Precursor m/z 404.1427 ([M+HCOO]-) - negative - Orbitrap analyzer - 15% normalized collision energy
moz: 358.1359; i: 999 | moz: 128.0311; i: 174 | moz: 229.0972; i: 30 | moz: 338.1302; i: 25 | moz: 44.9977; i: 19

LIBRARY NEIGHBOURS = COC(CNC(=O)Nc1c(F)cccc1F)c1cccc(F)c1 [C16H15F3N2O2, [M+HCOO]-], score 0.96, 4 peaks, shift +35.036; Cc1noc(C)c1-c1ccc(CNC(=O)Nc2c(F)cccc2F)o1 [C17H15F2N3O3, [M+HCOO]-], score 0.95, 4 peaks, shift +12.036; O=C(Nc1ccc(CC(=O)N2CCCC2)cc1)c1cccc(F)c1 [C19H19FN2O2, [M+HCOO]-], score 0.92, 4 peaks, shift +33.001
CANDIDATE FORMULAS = C19H19F2N3O2 (-0.1 ppm), C14H31ClNO3PS (-1.6 ppm), C14H19F6N3O (+3.5 ppm); 38 CHNOPSFCl formulas within 5 ppm
FORMULA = C19H19F2N3O2
PRECURSOR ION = C20H20F2N3O4-
FRAGMENTS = 358.1359 C19H18F2N3O2-, 229.0972 C13H13N2O2-, 128.0311 C6H4F2N-
SMILES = Cc1ccc(N2CC(CNC(=O)Nc3c(F)cccc3F)CC2=O)cc1
